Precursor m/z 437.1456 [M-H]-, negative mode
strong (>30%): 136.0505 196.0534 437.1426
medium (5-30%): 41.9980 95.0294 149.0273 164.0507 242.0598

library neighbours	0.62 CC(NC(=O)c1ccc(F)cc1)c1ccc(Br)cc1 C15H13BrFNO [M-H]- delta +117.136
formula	C23H23FN4O2S
class	Benzoic acids and derivatives
smiles	CC(NC(=O)c1ccc(Oc2nccnc2N2CCSCC2)cc1)c1ccc(F)cc1
instrument	Orbitrap ID-X
collision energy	NCE 20/45/60 merged
